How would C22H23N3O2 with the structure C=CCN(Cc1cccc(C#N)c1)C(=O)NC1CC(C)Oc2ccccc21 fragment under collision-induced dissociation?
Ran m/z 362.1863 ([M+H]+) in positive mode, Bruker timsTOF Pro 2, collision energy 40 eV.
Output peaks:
91.055	618
117.054	38
147.079	999
149.121	37
173.110	44
220.156	63
Collision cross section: 269.4
